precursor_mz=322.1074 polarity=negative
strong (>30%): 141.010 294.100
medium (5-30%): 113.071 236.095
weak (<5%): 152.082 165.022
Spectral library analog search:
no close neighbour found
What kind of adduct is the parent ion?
[M-H]-
Monoisotopic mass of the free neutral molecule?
323.1149
Molecular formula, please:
C14H18ClN5O2
Annotation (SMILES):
CCCCn1nnc(NC(=O)COc2ccc(Cl)cc2C)n1
Instrument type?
Orbitrap ID-X
CE:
stepped or merged NCE 15/20/60
